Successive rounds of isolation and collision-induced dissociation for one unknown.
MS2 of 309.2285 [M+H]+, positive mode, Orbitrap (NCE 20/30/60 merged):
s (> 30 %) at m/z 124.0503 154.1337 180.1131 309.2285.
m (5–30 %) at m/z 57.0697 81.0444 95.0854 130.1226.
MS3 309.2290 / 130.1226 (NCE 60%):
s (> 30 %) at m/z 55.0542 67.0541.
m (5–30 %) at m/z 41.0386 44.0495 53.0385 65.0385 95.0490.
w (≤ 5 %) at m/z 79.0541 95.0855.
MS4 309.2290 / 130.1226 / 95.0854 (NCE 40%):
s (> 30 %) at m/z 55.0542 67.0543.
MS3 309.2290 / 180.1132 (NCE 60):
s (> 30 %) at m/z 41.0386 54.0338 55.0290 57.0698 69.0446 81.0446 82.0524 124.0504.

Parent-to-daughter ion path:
C16H29N4O2+, minus C9H13N3O gives C7H16NO+, minus H5NO gives C7H11+
C16H29N4O2+, minus C7H15NO gives C9H14N3O+
formula	C16H28N4O2
smiles	C1C(CNC(=O)Nc2cnn(CCCC)c2C)CCOC1C
